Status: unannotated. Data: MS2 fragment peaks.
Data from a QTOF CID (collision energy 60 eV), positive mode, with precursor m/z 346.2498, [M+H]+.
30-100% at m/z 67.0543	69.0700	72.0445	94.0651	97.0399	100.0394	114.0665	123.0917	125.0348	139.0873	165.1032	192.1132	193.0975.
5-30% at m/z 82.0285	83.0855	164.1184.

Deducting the [M+H]+ adduct from the precursor gives 346.2498 - 1.0073 = 345.2425 Da.
A 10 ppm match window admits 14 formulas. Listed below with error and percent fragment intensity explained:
C13H31N9S +0.6 ppm, 74%
C18H36NO3P -2.2 ppm, 82%
C20H31N3O2 +2.6 ppm, 100%
C15H32ClN7 +5.1 ppm, 79%
C13H28FN9O +7.1 ppm, 95%
Assigned: C20H31N3O2; ppm error +2.6; rings + double bonds 7.
Consistent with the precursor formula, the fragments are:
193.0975 C10H13N2O2+, loss of C10H19N
192.1132 C10H14N3O+, loss of C10H18O
165.1032 C9H13N2O+, loss of C11H19NO
139.0873 C7H11N2O+, loss of C13H21NO
125.0348 C5H5N2O2+, loss of C15H27N
97.0399 C4H5N2O+, loss of C16H27NO
94.0651 C6H8N+, loss of C14H24N2O2
69.0700 C5H9+, loss of C15H23N3O2
67.0543 C5H7+, loss of C15H25N3O2
Assign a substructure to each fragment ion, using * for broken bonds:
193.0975 *C(=O)CCc1nnc(C2CCCC2)o1
165.1032 *CCc1nnc(C2CCCC2)o1
139.0873 *c1nnc(C2CCCC2)o1
125.0348 *C(=O)CCc1nnc(*)o1
Structure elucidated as O=C(CCc1nnc(C2CCCC2)o1)N(CC1CC1)C1CCCCC1; its formula is C20H31N3O2.
